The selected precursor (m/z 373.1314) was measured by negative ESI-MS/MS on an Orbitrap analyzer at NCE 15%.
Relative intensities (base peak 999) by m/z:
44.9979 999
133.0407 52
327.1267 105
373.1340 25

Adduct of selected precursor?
[M+HCOO]-
Which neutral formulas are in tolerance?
C10H25N4O4PS (-0.7 ppm), C17H17FN4O2 (-1.1 ppm), C12H18ClFN8 (+1.5 ppm); 28 CHNOPSFCl formulas within 5 ppm
Chemical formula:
C17H17FN4O2
Which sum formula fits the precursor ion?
C18H18FN4O4-
Can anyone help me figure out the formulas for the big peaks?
327.1267 C17H16FN4O2-; 133.0407 C7H5N2O-
Rings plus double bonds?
11
Key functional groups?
urea; benzene ring; furan; pyrazole; aryl fluoride
2D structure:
O=C(NCCn1cc(-c2ccco2)cn1)NCc1ccc(F)cc1
